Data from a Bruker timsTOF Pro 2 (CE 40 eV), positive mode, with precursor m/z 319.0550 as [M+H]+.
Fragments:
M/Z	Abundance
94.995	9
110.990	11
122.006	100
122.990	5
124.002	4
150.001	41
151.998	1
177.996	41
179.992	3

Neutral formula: C15H11FN2O3S
Structural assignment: COc1cc(F)ccc1NC(=O)c1ncoc1-c1cccs1
Chemical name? N-(4-fluoro-2-methoxyphenyl)-5-(thiophen-2-yl)-1,3-oxazole-4-carboxamide
